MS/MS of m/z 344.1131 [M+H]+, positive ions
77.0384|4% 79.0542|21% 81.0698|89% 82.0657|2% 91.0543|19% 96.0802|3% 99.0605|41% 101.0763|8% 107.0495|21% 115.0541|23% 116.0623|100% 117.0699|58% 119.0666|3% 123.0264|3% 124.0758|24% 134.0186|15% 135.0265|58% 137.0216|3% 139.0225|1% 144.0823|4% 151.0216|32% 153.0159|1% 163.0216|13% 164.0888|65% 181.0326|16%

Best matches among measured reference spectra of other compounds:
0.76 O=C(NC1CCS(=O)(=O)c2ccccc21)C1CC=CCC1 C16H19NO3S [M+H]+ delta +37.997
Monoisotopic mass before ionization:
343.1054
Molecular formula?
C16H19F2NO3S
What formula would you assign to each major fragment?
164.0888 C7H12F2NO+, 135.0265 C8H7S+, 117.0699 C9H9+, 116.0623 C9H8+, 81.0698 C6H9+
To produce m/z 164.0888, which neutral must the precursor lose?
C9H8O2S
Molecular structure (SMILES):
C1CS(=O)(=O)c2ccccc2C1NC(=O)C1(C(F)F)CCCC1
Instrument:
Bruker timsTOF Pro 2
CE:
40 eV
Collision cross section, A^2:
170.2
